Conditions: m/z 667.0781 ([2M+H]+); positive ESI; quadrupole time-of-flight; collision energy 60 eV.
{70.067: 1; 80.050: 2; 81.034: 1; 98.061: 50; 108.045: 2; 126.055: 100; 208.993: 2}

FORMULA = C15H12ClN3O2S
GROUPS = lactam; benzene ring; thiophene; aryl chloride
SMILES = O=C1CC(c2nc(-c3sc4ccccc4c3Cl)no2)CCN1
